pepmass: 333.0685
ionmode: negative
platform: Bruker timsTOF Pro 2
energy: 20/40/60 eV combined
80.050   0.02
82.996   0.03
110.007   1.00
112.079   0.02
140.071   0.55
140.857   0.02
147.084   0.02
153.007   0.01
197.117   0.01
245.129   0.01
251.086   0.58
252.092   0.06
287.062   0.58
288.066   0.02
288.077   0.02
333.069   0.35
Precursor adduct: [M+HCOO]-
Peak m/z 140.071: C7H10NO2-
Anyone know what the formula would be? C12H17ClN2O2S
Moieties: alcohol, urea, thiophene, aryl chloride
Compound: 1-[(5-chlorothiophen-2-yl)methyl]-3-[(1S,3R)-3-(hydroxymethyl)cyclopentyl]urea
Any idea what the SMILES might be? O=C(NCc1ccc(Cl)s1)NC1CCC(CO)C1
